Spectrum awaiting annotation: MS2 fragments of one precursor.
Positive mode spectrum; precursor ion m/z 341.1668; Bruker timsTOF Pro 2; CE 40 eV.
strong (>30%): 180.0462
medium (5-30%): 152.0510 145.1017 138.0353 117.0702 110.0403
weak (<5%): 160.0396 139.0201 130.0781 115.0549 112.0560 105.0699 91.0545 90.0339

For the [M+H]+ case the neutral comes to 341.1668 - 1.0073 = 340.1595 Da.
Mass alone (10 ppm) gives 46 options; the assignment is C20H21FN2O2, error +2.4 ppm, RDBE 11.
Which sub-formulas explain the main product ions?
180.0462 C9H7FNO2+, loss of C11H15N
152.0510 C8H7FNO+, loss of C12H15NO
145.1017 C11H13+, loss of C9H9FN2O2
138.0353 C7H5FNO+, loss of C13H17NO
117.0702 C9H9+, loss of C11H13FN2O2
110.0403 C6H5FN+, loss of C14H17NO2
105.0699 C8H9+, loss of C12H13FN2O2
Which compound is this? 3-acetamido-4-fluoro-N-{[1-(2-methylphenyl)cyclopropyl]methyl}benzamide, C20H21FN2O2, SMILES CC(=O)Nc1cc(C(=O)NCC2(c3ccccc3C)CC2)ccc1F.
